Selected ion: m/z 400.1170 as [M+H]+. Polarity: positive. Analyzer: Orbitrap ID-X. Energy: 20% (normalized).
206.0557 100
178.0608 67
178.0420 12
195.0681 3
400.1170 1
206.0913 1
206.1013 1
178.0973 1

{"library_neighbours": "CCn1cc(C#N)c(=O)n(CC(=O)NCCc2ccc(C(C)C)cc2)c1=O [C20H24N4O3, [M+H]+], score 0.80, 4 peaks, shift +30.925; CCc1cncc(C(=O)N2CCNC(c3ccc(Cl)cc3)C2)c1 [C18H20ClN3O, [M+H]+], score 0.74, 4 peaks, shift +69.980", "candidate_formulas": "C19H18ClN5O3 (-0.2 ppm), C25H18FNOS (+1.0 ppm), C13H19ClN9O2P (+2.4 ppm); 83 CHNOPSFCl formulas within 5 ppm", "formula": "C19H18ClN5O3", "rdbe": "13", "class": "Indoles", "groups": "amide; benzene ring; indole; aryl chloride", "smiles": "c12noc(C)c1c(C)nn(CC(=O)NCCc1c[nH]c3ccc(Cl)cc13)c2=O", "name": "N-[2-(5-CHLORO-1H-INDOL-3-YL)ETHYL]-2-{3,4-DIMETHYL-7-OXO-6H,7H-[1,2]OXAZOLO[3,4-D]PYRIDAZIN-6-YL}ACETAMIDE"}
